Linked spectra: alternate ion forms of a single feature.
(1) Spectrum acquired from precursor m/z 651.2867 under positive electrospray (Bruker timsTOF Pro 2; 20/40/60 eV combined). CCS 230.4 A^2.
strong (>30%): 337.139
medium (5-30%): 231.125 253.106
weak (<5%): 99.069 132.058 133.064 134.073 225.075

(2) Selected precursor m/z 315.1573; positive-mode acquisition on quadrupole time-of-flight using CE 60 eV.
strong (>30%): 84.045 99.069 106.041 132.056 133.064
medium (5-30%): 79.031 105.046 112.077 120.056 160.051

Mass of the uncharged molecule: 314.1487 from 651.2867 as [2M+Na]+, 314.1500 from 315.1573 as [M+H]+.
Which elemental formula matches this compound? C15H18N6O2. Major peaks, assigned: from the [2M+Na]+ precursor, 337.139 C15H18N6NaO2+; 253.106 C12H14N4NaO+; 231.125 C12H15N4O+. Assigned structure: O1CCN(Cc2cn3cccnc3n2)C(c2nc(C)no2)C1C.
